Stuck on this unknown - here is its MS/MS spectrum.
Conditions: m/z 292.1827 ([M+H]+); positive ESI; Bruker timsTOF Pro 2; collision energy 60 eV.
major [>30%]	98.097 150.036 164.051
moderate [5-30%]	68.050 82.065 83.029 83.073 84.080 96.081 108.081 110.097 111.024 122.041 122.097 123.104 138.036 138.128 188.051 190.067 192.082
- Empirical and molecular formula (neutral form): C16H22FN3O
- Annotated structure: CC(C)(N)CN1CCCC(c2nc3ccc(F)cc3o2)C1
- Name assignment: 1-[3-(6-fluoro-1,3-benzoxazol-2-yl)piperidin-1-yl]-2-methylpropan-2-amine
